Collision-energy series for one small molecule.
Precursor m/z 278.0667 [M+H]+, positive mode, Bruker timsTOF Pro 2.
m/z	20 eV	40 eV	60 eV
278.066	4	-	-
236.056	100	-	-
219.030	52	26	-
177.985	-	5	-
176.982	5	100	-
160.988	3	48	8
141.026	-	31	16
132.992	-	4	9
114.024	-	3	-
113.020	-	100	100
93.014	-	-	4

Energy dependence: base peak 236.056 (C9H12F2NO2S+) at low CE -> 113.020 (C6H3F2+) at high CE.
FRAGMENTS: 236.056 C9H12F2NO2S+, 219.030 C9H9F2O2S+, 176.982 C6H3F2O2S+, 160.988 C6H3F2OS+, 113.020 C6H3F2+
FORMULA: C11H13F2NO3S
SMILES: CC(=O)NCCCS(=O)(=O)c1ccc(F)c(F)c1
NAME: N-[3-(3,4-difluorobenzenesulfonyl)propyl]acetamide
